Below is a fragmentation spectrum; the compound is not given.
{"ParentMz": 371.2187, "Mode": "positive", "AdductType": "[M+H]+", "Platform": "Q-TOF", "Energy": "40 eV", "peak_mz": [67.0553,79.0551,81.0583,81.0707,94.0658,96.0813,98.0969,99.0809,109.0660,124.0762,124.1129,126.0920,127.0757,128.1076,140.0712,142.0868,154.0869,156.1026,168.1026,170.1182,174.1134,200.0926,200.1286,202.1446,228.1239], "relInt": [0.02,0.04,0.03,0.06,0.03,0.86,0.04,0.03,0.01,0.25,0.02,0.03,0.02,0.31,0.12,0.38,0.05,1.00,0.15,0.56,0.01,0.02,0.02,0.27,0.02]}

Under [M+H]+, neutral M equals 371.2187 - 1.0073 = 370.2114 Da.
Neutral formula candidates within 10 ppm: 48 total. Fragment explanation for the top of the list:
C19H26N6O2 -0.8 ppm, 88%
C10H28FN10O2P -1.1 ppm, 90%
C18H30N2O6 +2.8 ppm, 96%
C16H27FN6O3 -3.9 ppm, 95%
C17H31N4O3P -5.3 ppm, 97%
Tie-break: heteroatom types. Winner C18H30N2O6 (+2.8 ppm, RDBE 5); runner-up C17H31N4O3P needs more element kinds.
Peak-by-peak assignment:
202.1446 C10H20NO3+, loss of C8H11NO3
170.1182 C9H16NO2+, loss of C9H15NO4
168.1026 C9H14NO2+, loss of C9H17NO4
156.1026 C8H14NO2+, loss of C10H17NO4
142.0868 C7H12NO2+, loss of C11H19NO4
140.0712 C7H10NO2+, loss of C11H21NO4
128.1076 C7H14NO+, loss of C11H17NO5
124.0762 C7H10NO+, loss of C11H21NO5
96.0813 C6H10N+, loss of C12H21NO6
Compound: C1CC(C(=O)O)CCC1NC(=O)N1CCC(COC)(C(=O)OCC)CC1; Formula: C18H30N2O6
